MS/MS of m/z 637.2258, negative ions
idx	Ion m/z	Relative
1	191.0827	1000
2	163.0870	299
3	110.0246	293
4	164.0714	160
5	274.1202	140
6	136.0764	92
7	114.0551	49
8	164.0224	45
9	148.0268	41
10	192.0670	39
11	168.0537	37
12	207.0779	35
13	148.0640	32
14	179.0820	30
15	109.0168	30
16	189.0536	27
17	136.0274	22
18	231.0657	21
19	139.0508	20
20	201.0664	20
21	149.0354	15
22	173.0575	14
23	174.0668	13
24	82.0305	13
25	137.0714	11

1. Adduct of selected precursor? [2M-H]-
2. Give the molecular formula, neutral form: C15H17N3O5
3. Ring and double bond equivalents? 9
4. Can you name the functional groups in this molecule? carboxylic acid; amide; furan
5. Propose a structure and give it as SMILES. o1c(C(=O)O)ccc1C(=O)NC(c1nc(C2CC2)no1)C(C)C
6. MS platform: Bruker timsTOF Pro 2
7. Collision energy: 60 eV
8. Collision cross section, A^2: 243.8
